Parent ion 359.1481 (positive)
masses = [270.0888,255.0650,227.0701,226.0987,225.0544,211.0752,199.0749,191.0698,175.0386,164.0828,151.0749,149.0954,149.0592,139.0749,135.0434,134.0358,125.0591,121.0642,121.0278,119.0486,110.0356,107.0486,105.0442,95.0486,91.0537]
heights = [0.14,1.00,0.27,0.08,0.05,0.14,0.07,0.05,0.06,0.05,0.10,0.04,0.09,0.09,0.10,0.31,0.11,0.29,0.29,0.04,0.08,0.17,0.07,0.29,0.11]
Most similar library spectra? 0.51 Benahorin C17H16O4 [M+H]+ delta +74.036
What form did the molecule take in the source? [M+H-H2O]+
Formula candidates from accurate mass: C20H24O7 (-2.2 ppm), C13H29O10P (+4.1 ppm), C24H24O2S (+4.5 ppm); 56 CHNOPSFCl formulas within 5 ppm
Elemental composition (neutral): C20H24O7
What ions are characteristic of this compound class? 91.0537 = benzyl/tropylium
Candidate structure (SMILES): CCOC(=O)C(Oc1ccccc1OC)C(O)c1ccc(OC)c(OC)c1
Instrument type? Orbitrap ID-X
Which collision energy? 60% (normalized)
